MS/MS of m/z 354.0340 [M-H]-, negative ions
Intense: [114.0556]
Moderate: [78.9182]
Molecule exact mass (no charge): 355.0419. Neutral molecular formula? C15H18BrNO4. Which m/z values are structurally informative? 78.9182 = bromide. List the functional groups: carboxylic acid; amide; methoxy; benzene ring; pyrrolidine; aryl bromide. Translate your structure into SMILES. COc1ccc(CCC(=O)N2CCCC2C(=O)O)cc1Br. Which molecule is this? (2R)-1-[3-(3-bromo-4-methoxyphenyl)propanoyl]pyrrolidine-2-carboxylic acid. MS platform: Bruker timsTOF Pro 2. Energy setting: 40 eV. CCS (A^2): 184.7.
